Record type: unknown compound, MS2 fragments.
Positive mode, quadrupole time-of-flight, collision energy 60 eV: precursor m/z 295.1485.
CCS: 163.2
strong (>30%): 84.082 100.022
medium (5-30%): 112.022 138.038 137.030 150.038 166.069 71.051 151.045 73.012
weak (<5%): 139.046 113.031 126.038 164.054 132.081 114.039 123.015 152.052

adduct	[M+H]+
formula	C15H22N2O2S
smiles	C1CCOC1CC(=O)N1CCCCC1c1nc(C)cs1
name	1-[2-(4-methyl-1,3-thiazol-2-yl)piperidin-1-yl]-2-(oxolan-2-yl)ethan-1-one
